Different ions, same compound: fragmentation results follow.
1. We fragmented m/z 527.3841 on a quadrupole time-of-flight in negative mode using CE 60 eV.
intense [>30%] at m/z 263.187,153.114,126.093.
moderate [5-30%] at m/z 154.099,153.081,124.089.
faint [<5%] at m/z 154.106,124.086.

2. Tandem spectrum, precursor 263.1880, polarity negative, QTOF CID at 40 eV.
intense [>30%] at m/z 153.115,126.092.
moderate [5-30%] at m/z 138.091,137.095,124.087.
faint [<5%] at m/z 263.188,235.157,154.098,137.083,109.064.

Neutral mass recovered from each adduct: 264.1957 from 527.3841 as [2M-H]-; 264.1953 from 263.1880 as [M-H]-.
FORMULA	C14H24N4O
FRAGMENTS	from the [M-H]- precursor, 153.115 C7H13N4-; 138.091 C8H12NO-; 137.083 C6H9N4-; 126.092 C7H12NO-; 124.087 C6H10N3-
SMILES	CC(C)(C)c1nc(CNC(=O)CCC2CCC2)n[nH]1
